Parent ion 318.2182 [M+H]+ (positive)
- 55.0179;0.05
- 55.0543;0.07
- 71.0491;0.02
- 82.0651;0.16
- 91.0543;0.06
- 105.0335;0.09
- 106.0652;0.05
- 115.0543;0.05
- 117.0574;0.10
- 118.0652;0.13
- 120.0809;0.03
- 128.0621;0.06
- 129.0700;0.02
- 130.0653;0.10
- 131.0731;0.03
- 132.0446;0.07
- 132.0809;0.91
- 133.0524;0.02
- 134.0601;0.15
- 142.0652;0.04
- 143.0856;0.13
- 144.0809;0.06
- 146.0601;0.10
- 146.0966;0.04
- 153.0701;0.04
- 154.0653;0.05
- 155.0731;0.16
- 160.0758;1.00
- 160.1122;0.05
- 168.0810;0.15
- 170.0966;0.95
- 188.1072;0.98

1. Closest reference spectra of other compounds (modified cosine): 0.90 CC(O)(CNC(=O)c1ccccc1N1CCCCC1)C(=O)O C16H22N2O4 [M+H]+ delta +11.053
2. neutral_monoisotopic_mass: 317.2103
3. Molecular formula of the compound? C18H27N3O2
4. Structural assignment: CN1CCOC(CNC(=O)c2ccccc2N2CCCCC2)C1
5. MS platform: Orbitrap ID-X
6. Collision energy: 60% (normalized)
